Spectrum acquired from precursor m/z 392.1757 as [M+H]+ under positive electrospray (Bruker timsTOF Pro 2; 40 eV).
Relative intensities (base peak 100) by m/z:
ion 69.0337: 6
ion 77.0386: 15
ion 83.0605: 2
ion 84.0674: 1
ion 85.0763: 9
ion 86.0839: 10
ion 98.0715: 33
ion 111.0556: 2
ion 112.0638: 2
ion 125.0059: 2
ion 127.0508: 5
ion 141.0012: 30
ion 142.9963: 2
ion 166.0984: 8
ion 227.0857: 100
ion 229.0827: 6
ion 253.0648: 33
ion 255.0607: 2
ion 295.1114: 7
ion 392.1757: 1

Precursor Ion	C18H26N5O3S+
Fragments	253.0648 C11H13N2O3S+; 141.0012 C6H5O2S+; 98.0715 C4H8N3+
Formula	C18H25N5O3S
Groups	amide, sulfonamide, benzene ring, piperazine
Name	1-[4-(benzenesulfonyl)piperazin-1-yl]-3-(3,5-dimethyl-1H-1,2,4-triazol-1-yl)butan-1-one
Smiles	C(=O)(CC(C)n1nc(C)nc1C)N1CCN(S(=O)(=O)c2ccccc2)CC1
